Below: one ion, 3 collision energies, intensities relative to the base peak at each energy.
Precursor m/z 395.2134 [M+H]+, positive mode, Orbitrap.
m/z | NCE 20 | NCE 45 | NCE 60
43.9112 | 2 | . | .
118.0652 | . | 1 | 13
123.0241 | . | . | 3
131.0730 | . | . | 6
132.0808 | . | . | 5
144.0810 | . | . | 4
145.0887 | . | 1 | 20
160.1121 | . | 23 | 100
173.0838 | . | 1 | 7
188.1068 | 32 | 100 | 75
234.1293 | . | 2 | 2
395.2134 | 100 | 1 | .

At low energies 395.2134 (C24H28FN2O2+) dominates the spectrum; 160.1121 (C11H14N+) does so at high energies.
Which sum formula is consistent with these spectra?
C24H27FN2O2
Canonical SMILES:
CC1(C)C(=O)N(CCN2CCC(C(=O)c3ccc(F)cc3)CC2)c2ccccc21
